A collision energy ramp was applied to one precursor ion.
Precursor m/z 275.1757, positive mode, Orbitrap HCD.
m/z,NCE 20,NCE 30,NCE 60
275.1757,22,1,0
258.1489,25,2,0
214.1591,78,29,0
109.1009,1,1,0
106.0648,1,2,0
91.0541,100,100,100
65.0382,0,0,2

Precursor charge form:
[M+H]+
Peak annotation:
258.1489 C16H20NO2+; 214.1591 C15H20N+; 91.0541 C7H7+
Elemental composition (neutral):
C16H22N2O2
Molecule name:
Benzyl (5-aminobicyclo[3.2.1]octan-1-yl)carbamate
Write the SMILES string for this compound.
NC12CCCC(NC(=O)OCc3ccccc3)(CC1)C2
